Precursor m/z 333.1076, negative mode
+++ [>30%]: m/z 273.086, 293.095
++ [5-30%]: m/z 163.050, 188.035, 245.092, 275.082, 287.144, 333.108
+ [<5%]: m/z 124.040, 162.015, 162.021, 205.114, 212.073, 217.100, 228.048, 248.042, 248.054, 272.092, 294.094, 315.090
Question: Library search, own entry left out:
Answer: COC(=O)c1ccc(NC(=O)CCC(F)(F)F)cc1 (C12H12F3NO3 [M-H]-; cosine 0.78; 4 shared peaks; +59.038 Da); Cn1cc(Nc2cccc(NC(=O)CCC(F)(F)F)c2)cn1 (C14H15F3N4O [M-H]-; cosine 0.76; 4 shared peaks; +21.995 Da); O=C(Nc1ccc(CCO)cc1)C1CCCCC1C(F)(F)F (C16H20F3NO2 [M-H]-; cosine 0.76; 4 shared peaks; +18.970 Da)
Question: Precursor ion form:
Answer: [M-H]-
Question: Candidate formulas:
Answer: C11H18F4N2O5 (-0.9 ppm), C14H17F3N2O4 (+2.5 ppm), C16H18N2O6 (-4.8 ppm), C12H17ClF2N6O (+8.5 ppm); 77 CHNOPSFCl formulas within 10 ppm
Question: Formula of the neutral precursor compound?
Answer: C14H17F3N2O4
Question: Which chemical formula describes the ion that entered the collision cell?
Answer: C14H16F3N2O4-
Question: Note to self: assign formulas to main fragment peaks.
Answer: 293.095 C14H14FN2O4-; 275.082 C14H12FN2O3-; 273.086 C12H12F3N2O2-; 248.054 C10H9F3NO3-; 245.092 C13H13N2O3-; 228.048 C10H8F2NO3-; 212.073 C10H11FNO3-; 124.040 C6H6NO2-
Question: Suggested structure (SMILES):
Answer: CCc1occ(C(F)(F)F)c1C(=O)N1CC(O)C(CC(N)=O)C1
Question: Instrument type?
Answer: Bruker timsTOF Pro 2
Question: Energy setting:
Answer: 20 eV
Question: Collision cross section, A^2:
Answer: 175.1
